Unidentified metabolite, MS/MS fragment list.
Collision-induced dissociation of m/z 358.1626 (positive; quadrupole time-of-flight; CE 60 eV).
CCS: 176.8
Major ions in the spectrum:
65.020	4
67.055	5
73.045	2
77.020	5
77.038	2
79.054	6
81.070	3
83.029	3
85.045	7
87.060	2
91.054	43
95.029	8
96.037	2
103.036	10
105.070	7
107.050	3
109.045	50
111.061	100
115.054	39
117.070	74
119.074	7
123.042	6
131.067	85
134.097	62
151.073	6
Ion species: [M+H]+. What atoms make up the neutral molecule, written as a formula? C18H22F3NO3. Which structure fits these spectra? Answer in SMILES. CC(CNC(=O)C1CCCC(C(F)(F)F)C1)(C(=O)O)c1ccccc1.
